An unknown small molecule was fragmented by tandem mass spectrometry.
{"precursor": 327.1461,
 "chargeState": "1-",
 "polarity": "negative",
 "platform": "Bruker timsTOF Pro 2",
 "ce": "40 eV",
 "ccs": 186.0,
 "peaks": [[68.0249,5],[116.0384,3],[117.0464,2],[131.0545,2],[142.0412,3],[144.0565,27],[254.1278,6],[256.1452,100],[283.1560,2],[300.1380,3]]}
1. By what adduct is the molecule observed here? [M-H]-
2. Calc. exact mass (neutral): 328.1535
3. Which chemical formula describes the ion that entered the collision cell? C17H19N4O3-
4. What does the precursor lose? CHN (hydrogen cyanide) to 300.1380
5. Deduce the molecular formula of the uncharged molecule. C17H20N4O3
6. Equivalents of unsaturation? 10
7. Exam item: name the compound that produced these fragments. 3-{1-[3-(1H-1,2,4-triazol-1-yl)benzoyl]piperidin-3-yl}propanoic acid
8. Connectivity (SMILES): O=C(O)CCC1CCCN(C(=O)c2cccc(-n3cncn3)c2)C1
